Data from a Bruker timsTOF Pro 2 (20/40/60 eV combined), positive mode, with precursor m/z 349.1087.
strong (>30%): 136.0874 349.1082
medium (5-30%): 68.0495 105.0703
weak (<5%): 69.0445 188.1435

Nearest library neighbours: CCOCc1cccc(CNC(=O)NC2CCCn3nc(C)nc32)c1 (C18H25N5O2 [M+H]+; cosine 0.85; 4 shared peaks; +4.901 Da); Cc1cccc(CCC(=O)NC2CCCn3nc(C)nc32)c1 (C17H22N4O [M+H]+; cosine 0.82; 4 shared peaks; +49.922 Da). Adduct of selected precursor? [M+H]+. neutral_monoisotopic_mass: 348.1005. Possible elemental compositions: C14H14ClFN8 (+0.1 ppm), C10H19ClF2N4O5 (+0.6 ppm), C14H16N6O3S (+2.8 ppm); 105 CHNOPSFCl formulas within 10 ppm. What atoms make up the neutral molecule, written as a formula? C14H16N6O3S. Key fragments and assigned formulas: 136.0874 C7H10N3+, 68.0495 C4H6N+. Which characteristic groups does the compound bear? sulfonamide; pyridine. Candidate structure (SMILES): Cc1nc2n(n1)CCCC2NS(=O)(=O)c1cnc2onc(C)c2c1. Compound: 3-methyl-N-{2-methyl-5H,6H,7H,8H-[1,2,4]triazolo[1,5-a]pyridin-8-yl}-[1,2]oxazolo[5,4-b]pyridine-5-sulfonamide.
